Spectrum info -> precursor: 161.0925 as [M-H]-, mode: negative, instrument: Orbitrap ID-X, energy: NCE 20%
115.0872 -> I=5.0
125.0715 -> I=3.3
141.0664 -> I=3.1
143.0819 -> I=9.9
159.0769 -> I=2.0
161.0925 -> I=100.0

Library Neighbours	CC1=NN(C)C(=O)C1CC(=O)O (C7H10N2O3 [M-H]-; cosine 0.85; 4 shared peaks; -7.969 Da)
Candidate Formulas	C6H14N2O3 (-4.1 ppm)
Formula	C6H14N2O3
Precursor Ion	C6H13N2O3-
Neutral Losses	H2O (water) to 143.0819; H4O2 (two waters) to 125.0715; CH2O2 (formic acid (or H2O + CO)) to 115.0872
Smiles	NCC(O)CCC(N)C(=O)O
Name	5-hydroxylysine
